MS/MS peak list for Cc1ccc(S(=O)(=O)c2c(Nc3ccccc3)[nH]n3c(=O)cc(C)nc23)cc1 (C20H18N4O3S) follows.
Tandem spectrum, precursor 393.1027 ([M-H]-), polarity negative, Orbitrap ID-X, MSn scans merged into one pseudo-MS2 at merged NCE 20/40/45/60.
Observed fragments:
strong (>30%): 133.0402 155.0163 209.0710 238.0847 393.1008
medium (5-30%): 63.9620 64.0064 65.0142 91.0548 116.0501 132.0323 141.0453 166.0529 169.0400 208.0632 237.0769
